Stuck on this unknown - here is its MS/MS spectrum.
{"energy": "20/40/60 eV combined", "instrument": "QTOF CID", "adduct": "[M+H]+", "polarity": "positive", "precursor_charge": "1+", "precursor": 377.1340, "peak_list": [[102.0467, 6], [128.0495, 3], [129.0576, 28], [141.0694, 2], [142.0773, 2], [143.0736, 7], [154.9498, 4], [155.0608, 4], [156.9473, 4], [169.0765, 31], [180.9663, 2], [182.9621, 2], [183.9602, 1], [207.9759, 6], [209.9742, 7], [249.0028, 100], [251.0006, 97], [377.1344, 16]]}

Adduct [M+H]+ -> M = 377.1340 - 1.0073 = 376.1267 Da
The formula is C18H25BrN4 (+1.2 ppm, RDBE 8).
Explaining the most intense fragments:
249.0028 C11H10BrN2+, loss of C7H16N2
169.0765 C11H9N2+, loss of C7H17BrN2
155.0608 C10H7N2+, loss of C8H19BrN2
154.9498 C6H4Br+, loss of C12H22N4
Annotated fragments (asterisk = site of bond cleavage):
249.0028 *Cc1cn(-c2ccc(Br)cc2)nc1C
169.0765 *Cc1cn(-c2ccc(*)cc2)nc1C
155.0608 *c1ccc(-n2cc(*)c(C)n2)cc1
154.9498 *c1ccc(Br)cc1
Identified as CNCC1CCCN(Cc2cn(-c3ccc(Br)cc3)nc2C)C1 (molecular formula C18H25BrN4).
